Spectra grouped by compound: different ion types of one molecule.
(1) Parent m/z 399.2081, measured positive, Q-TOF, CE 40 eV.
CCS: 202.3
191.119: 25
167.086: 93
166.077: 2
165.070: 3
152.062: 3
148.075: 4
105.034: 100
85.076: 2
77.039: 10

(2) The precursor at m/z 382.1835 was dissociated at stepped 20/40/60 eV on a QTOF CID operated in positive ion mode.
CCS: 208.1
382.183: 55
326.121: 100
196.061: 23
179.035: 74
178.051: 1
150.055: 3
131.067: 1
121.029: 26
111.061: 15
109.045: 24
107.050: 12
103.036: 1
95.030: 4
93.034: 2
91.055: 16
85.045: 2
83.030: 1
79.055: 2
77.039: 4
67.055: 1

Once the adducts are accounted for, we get 381.1743 from 399.2081 as [M+NH4]+; 381.1762 from 382.1835 as [M+H]+.
Predicted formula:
C20H25F2NO4
Assigned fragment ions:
from the [M+NH4]+ precursor, 148.075 C9H10NO+, 105.034 C7H5O+, 77.039 C6H5+
Top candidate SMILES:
CC(C)(C)OC(=O)COc1ccc(C(=O)NC2CC3(C2)CC(F)(F)C3)cc1
